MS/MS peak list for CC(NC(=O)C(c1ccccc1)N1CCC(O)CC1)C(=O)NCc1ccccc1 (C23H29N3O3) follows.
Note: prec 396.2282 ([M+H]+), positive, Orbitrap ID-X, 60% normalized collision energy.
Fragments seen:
over 30%: 91.054; 190.123. 5 to 30%: 44.049; 132.080. up to 5%: 105.070; 120.080; 218.073.
